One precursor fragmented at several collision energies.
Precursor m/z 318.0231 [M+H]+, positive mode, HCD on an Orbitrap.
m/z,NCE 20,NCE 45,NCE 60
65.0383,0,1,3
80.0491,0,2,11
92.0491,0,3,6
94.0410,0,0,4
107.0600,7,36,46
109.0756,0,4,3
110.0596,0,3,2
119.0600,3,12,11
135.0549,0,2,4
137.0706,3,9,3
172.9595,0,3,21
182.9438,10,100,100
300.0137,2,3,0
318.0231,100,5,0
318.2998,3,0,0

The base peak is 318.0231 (C14H13BrN3O+) when the collision energy is low and 182.9438 (C7H4BrO+) when it is high.
Formula	C14H12BrN3O
Smiles	O=C(c1cccc(Br)c1)N1CCc2ncncc2C1
